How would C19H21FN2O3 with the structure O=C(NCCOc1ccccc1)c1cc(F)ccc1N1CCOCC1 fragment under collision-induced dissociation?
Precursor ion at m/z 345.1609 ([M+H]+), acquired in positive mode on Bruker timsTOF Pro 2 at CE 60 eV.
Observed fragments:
- 95.029: 429 <C6H4F+>
- 103.055: 154 <C8H7+>
- 109.045: 482 <C7H6F+>
- 115.055: 316
- 123.025: 321 <C7H4FO+>
- 133.046: 302 <C9H6F+>
- 134.043: 223
- 135.048: 999 <C8H6FN+>
- 146.041: 170 <C9H5FN+>
- 148.056: 153 <C9H7FN+>
- 150.036: 164 <C8H5FNO+>
- 150.072: 310 <C9H9FN+>
- 161.064: 293 <C10H8FN+>
- 162.072: 343 <C10H9FN+>
- 164.051: 191 <C9H7FNO+>
- 178.067: 327 <C10H9FNO+>
Collision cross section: 180.8
